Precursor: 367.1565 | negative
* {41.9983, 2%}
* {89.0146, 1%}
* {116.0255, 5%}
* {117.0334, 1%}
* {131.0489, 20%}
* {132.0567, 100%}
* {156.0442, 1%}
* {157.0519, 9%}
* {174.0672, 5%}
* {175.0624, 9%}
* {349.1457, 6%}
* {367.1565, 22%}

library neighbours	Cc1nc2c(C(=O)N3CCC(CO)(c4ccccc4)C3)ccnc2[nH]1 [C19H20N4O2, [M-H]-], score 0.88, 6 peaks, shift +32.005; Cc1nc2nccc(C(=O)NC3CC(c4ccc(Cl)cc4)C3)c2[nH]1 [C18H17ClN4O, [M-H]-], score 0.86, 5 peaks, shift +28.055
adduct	[M-H]-
neutral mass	368.1637
candidate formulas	C23H20N4O (+0.2 ppm), C17H25ClF4N2 (-1.3 ppm), C15H24N6O3S (+1.9 ppm), C12H22F2N6O5 (+4.9 ppm); 39 CHNOPSFCl formulas within 5 ppm
formula	C23H20N4O
smiles	Cc1nc2nccc(C(=O)N3CCc4ccccc4C3c3ccccc3)c2[nH]1
instrument	Orbitrap ID-X, MSn scans merged into one pseudo-MS2
collision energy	merged NCE 20/40/45/60
